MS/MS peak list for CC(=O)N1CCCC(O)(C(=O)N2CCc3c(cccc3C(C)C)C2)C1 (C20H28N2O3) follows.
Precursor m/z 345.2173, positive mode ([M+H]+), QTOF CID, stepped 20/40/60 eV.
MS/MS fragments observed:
345.218 100 C20H29N2O3+
303.208 26 C18H27N2O2+
202.124 19 C13H16NO+
176.144 59 C12H18N+
174.129 14 C12H16N+
160.114 13 C11H14N+
159.118 34 C12H15+
100.077 29 C5H10NO+
CCS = 186.4
